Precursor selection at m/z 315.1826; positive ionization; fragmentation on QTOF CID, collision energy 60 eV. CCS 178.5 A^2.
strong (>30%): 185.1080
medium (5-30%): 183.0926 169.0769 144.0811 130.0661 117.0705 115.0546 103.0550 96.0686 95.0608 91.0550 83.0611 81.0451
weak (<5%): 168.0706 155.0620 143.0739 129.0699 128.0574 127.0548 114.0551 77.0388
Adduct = [M+H]+
Precursor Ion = C17H23N4O2+
Fragments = 185.1080 C12H13N2+, 183.0926 C12H11N2+, 169.0769 C11H9N2+, 103.0550 C8H7+, 96.0686 C5H8N2+, 95.0608 C5H7N2+, 91.0550 C7H7+, 83.0611 C4H7N2+
Formula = C17H22N4O2
Rdbe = 9
Groups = urea; benzene ring; morpholine; imidazole
Smiles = Cn1ccnc1CC(NC(=O)N1CCOCC1)c1ccccc1
